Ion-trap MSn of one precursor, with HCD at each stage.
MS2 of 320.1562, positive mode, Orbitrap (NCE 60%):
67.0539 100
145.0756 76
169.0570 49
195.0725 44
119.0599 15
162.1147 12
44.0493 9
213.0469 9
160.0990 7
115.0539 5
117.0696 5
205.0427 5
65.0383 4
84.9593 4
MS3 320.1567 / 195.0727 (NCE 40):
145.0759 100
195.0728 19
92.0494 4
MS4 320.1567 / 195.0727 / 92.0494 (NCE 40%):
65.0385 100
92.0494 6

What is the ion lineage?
C17H20F2N3O+, minus C7H11NO gives C10H9F2N2+, minus C4H3F2N gives C6H6N+
ADDUCT: [M+H]+
FORMULA: C17H19F2N3O
SMILES: CC(NC(=O)CC1C=CCC1)c1nc2ccccc2n1C(F)F
